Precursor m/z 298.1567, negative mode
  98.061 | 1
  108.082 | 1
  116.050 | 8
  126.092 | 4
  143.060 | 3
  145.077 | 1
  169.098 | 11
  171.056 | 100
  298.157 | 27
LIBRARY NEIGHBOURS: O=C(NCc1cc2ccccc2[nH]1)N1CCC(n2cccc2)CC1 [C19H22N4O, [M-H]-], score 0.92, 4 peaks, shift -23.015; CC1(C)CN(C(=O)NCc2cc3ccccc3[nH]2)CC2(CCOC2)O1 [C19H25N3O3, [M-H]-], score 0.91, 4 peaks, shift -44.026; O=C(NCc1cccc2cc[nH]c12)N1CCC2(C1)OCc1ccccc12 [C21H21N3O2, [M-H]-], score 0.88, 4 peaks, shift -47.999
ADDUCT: [M-H]-
CANDIDATE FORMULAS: C9H23ClFN7O (+1.0 ppm), C17H21N3O2 (+2.0 ppm), C12H21F4N3O (+6.4 ppm); 22 CHNOPSFCl formulas within 10 ppm
FORMULA: C17H21N3O2
FRAGMENTS: 171.056 C10H7N2O-; 169.098 C8H13N2O2-; 126.092 C7H12NO-; 116.050 C8H6N-
RDBE: 9
GROUPS: urea, benzene ring, indole, morpholine
SMILES: O=C(NCc1cc2ccccc2[nH]1)N1CCOC2(CCC2)C1
INSTRUMENT: Bruker timsTOF Pro 2
COLLISION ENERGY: stepped 20/40/60 eV
CCS: 174.7
